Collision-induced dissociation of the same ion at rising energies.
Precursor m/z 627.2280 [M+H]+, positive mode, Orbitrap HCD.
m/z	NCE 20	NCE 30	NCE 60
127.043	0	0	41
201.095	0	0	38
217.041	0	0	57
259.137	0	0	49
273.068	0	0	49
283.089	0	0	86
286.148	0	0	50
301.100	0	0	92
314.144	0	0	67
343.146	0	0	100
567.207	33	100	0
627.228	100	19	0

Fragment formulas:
567.207 C29H29F2N4O6+
Formula:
C31H32F2N4O8
Assigned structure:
CC(=O)NCC1CN(c2ccc(OCC3(O)CCN(c4cc5c(cc4F)c(=O)c(C(=O)O)cn5C4CC4)CC3)c(F)c2)C(=O)O1
